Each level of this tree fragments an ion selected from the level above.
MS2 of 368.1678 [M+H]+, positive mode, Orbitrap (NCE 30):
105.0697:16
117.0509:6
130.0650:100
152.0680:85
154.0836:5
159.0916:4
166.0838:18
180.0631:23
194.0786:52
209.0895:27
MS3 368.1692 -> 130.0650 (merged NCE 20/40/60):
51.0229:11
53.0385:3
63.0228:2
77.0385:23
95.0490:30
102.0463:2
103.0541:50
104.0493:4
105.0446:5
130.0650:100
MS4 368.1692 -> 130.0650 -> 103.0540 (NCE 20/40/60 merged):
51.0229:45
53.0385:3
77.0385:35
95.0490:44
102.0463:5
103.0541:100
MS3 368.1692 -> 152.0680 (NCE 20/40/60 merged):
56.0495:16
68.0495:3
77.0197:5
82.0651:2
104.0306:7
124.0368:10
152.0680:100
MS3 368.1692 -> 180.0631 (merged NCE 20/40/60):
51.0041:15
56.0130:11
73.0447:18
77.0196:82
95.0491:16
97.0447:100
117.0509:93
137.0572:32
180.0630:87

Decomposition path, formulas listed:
C17H21F3N5O+ -(C11H12N4O)-> C6H9F3N+
C17H21F3N5O+ -(C10H12N4)-> C7H9F3NO+
1. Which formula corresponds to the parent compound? C17H20F3N5O
2. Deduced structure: Cc1ccc(Cc2nnn(CC(=O)N3CCCC(C(F)(F)F)C3)n2)cc1
3. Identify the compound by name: 2-{5-[(4-methylphenyl)methyl]-2H-1,2,3,4-tetrazol-2-yl}-1-[3-(trifluoromethyl)piperidin-1-yl]ethan-1-one
